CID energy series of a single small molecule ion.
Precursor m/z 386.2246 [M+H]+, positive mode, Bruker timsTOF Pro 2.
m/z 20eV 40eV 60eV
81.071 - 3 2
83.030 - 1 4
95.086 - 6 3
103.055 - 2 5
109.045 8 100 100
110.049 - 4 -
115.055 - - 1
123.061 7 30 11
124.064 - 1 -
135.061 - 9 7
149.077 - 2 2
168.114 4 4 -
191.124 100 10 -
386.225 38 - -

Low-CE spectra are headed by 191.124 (C13H16F+); high-CE spectra are headed by 109.045 (C7H6F+).
Interpreted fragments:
191.124 C13H16F+; 123.061 C8H8F+; 109.045 C7H6F+
Proposed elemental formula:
C22H28FN3O2
SMILES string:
O=C(N1CCOC(Cn2cccn2)C1)C1(Cc2cccc(F)c2)CCCCC1
